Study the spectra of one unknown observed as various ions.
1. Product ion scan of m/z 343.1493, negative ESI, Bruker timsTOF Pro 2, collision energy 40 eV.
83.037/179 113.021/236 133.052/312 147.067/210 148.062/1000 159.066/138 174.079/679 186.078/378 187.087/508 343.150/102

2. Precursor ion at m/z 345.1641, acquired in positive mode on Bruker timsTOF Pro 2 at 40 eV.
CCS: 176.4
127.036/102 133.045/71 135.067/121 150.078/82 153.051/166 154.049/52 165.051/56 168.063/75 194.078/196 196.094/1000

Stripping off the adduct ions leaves 344.1566 from 343.1493 as [M-H]-; 344.1568 from 345.1641 as [M+H]+.
Neutral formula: C17H18F2N6
Peak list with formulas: from the [M+H]+ precursor, 196.094 C11H12F2N+, 194.078 C11H10F2N+, 153.051 C9H7F2+, 135.067 C6H7N4+, 127.036 C7H5F2+
Molecule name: 2-(3,4-difluorophenyl)-1-methyl-N-{5-methyl-[1,2,4]triazolo[1,5-a]pyrimidin-7-yl}pyrrolidin-3-amine
Suggested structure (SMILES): Cc1cc(NC2CCN(C)C2c2ccc(F)c(F)c2)n2ncnc2n1
